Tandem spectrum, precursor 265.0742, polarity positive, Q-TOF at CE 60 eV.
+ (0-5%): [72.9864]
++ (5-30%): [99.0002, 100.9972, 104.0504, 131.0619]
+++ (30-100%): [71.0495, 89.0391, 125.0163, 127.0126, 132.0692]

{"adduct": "[M+H]+", "precursor_ion": "C13H14ClN2O2+", "diagnostic_ions": "125.0163 = chlorobenzyl", "formula": "C13H13ClN2O2", "rdbe": "8", "groups": "benzene ring; aryl chloride", "smiles": "Clc1ccccc1Cc1noc(C2CCCO2)n1"}
